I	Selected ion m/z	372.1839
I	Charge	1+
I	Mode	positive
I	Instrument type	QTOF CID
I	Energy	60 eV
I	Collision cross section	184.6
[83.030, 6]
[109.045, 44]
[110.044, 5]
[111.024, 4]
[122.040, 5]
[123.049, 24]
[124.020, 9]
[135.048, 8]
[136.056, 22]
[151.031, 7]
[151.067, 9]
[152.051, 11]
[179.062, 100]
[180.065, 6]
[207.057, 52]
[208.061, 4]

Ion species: [M+H]+
Formulas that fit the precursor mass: C19H22FN5O2 (+2.3 ppm), C16H28F3NO3S (+6.5 ppm), C14H20F3N9 (-7.4 ppm), C17H32Cl2FNO2 (-7.5 ppm), C16H23F6N3 (-8.1 ppm); 55 CHNOPSFCl formulas within 10 ppm
Chemical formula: C19H22FN5O2
Which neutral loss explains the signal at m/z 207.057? C9H15N3
Proposed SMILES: O=C(c1cc(N2CCNC2=O)ccc1F)N1CCC(Cc2ncc[nH]2)CC1
